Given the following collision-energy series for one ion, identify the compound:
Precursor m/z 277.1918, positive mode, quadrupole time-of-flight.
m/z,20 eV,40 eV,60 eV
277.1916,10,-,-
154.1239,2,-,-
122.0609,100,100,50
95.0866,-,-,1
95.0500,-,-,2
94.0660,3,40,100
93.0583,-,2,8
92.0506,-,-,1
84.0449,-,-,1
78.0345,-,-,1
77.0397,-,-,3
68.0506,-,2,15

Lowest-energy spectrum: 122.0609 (C7H8NO+) on top. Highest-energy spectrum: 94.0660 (C6H8N+) on top.
- Adduct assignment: [M+H]+
- Label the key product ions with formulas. 122.0609 C7H8NO+, 94.0660 C6H8N+, 68.0506 C4H6N+
- Proposed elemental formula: C16H24N2O2
- Proposed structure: OCCN(Cc1cnc(C2CC2)o1)C1CC2CCC1C2
- Compound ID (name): 2-({bicyclo[2.2.1]heptan-2-yl}[(2-cyclopropyl-1,3-oxazol-5-yl)methyl]amino)ethan-1-ol
